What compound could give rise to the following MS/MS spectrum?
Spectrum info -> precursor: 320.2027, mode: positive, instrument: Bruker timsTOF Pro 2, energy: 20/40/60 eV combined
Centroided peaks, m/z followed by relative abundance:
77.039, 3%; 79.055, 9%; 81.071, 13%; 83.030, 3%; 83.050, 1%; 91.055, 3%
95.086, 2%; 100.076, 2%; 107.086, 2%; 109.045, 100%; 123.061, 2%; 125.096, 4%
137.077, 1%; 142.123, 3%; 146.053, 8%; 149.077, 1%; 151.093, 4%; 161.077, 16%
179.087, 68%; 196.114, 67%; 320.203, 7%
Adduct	[M+H]+
Neutral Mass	319.1948
Precursor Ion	C19H27FNO2+
Fragments	196.114 C11H15FNO+, 179.087 C11H12FO+, 109.045 C7H6F+
Diagnostic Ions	109.045 = fluorobenzyl
Formula	C19H26FNO2
Rdbe	7
Groups	amide, benzene ring, aryl fluoride
Smiles	C=CCC1(NC(=O)CC(C)Cc2cccc(F)c2)CCOCC1
